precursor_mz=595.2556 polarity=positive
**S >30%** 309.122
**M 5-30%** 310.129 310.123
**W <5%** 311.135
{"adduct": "[2M+Na]+", "formula": "C16H18N2O3", "groups": "amide; benzene ring", "smiles": "Cc1ocnc1C(=O)NCC1CCOC1c1ccccc1", "instrument": "Bruker timsTOF Pro 2", "collision_energy": "20/40/60 eV combined", "ccs": "230.7"}
